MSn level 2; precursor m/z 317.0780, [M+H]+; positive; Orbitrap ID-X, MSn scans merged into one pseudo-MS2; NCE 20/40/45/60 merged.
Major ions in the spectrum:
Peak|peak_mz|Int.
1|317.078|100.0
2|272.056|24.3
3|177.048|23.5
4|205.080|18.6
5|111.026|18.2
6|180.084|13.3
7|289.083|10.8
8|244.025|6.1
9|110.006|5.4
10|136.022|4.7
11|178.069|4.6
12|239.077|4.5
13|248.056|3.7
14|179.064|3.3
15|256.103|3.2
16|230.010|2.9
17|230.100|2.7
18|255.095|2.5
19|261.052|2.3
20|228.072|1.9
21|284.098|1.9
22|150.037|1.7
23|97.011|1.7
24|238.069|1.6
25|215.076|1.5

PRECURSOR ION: C16H17N2OS2+
NEUTRAL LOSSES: CH3NO (formamide (or NH3 + CO)) to 272.056
FORMULA: C16H16N2OS2
RDBE: 10
SMILES: CC1N=C(c2cccs2)c2c(sc3c2CCCC3)NC1=O
